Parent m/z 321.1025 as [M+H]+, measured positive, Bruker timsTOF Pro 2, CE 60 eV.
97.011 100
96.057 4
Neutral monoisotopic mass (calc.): 320.0943
Which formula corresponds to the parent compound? C14H16N4O3S
Substance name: (1r,3r)-3-[({1-[(thiophen-2-yl)methyl]-1H-pyrazol-5-yl}carbamoyl)amino]cyclobutane-1-carboxylic acid
Which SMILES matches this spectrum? O=C(Nc1ccnn1Cc1cccs1)NC1CC(C(=O)O)C1
